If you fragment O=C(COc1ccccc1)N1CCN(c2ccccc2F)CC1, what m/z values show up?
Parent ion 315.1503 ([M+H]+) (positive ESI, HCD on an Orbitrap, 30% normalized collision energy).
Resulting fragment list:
strong (>30%): 272.1084 [C16H15FNO2+] 315.1505 [C18H20FN2O2+] 193.1134 [C11H14FN2+] 107.0488 [C7H7O+] 181.1135 [C10H14FN2+] 179.0978 [C10H12FN2+] 70.0648 [C4H8N+] 232.0906
